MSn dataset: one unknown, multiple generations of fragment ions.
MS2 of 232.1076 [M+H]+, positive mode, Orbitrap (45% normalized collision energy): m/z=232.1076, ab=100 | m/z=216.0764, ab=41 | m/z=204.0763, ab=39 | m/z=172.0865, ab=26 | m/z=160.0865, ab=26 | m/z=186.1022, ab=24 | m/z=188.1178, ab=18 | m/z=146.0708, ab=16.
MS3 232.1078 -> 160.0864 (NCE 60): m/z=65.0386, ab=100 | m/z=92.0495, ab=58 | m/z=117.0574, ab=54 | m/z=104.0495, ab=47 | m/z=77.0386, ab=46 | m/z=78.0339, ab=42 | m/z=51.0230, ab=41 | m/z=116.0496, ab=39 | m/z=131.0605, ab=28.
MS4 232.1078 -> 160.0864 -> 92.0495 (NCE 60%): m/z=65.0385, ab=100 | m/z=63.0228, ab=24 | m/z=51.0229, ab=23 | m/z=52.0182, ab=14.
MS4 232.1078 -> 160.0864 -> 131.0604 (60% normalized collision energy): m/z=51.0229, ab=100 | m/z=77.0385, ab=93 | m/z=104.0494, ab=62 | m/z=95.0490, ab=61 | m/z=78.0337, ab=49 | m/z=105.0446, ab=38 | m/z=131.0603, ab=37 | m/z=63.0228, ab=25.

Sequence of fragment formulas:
C12H14N3O2+ -(C3H4O2)-> C9H10N3+ -(CH3N)-> C8H7N2+
FORMULA	C12H13N3O2
SMILES	Cc1nn(C)c2nc(C3CC3)cc(C(=O)O)c12
